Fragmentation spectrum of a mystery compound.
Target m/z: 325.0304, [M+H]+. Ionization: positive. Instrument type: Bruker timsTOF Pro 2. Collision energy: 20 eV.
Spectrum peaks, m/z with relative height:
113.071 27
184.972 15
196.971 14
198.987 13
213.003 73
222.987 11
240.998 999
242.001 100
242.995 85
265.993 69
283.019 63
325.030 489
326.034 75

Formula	C12H13BrN4O2
Groups	aniline nitrogen, pyridine, morpholine, aryl bromide
Smiles	Cc1nc(C2CN(c3ccc(Br)cn3)CCO2)no1
